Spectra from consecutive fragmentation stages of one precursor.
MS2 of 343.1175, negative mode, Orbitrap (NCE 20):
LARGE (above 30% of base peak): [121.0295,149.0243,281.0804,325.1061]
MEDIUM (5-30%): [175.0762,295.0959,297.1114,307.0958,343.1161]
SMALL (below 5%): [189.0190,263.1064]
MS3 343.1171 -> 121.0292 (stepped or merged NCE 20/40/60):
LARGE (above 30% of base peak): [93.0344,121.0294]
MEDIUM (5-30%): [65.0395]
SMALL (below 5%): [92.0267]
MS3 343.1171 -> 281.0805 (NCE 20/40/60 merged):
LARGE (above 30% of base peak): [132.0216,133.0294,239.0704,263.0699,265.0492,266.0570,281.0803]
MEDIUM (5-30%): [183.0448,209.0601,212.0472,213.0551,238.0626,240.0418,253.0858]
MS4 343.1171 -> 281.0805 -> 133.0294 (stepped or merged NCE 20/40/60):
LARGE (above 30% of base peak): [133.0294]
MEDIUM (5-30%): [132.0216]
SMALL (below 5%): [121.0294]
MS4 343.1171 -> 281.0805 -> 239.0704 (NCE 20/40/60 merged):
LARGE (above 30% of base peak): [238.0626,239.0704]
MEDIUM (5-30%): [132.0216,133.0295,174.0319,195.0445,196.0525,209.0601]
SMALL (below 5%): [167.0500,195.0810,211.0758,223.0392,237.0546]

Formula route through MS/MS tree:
C19H19O6- -(C12H14O4)-> C7H5O2-
C19H19O6- -(C2H6O2)-> C17H13O4- -(C9H8O2)-> C8H5O2-
C19H19O6- -(C2H6O2)-> C17H13O4- -(C2H2O)-> C15H11O3-
- Precursor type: [M-H]-
- Deduce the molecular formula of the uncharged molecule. C19H20O6
- Identify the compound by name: Elmycin A
- 2D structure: CC1CC(=O)C2=C(C1)CC(O)C1(O)C2C(=O)c2cccc(O)c2C1O
